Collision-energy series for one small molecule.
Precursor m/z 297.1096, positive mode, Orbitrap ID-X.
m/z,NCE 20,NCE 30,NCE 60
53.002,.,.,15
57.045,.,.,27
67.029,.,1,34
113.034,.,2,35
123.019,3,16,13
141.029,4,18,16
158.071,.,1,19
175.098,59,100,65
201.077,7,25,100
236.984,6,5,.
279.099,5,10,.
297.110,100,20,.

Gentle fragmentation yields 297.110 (C14H13N6O2+) as the main ion, while stronger fragmentation makes 201.077 (C10H9N4O+) the main ion.
1. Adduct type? [M+H]+
2. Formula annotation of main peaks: 279.099 C14H11N6O+; 201.077 C10H9N4O+; 175.098 C9H11N4+; 158.071 C9H8N3+; 123.019 C5H3N2O2+; 67.029 C3H3N2+
3. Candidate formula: C14H12N6O2
4. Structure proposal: Cc1nc(-c2cccc(NC(=O)c3ccc(=O)[nH]n3)c2)n[nH]1
